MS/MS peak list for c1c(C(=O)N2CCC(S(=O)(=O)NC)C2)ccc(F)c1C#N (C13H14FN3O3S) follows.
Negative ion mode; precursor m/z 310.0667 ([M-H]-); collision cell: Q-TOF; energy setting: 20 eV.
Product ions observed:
large, >30%: [93.997 [CH4NO2S-]]
medium, 5-30%: [310.068 [C13H13FN3O3S-] / 246.105]
small, <5%: [64.971 [HO2S-]]
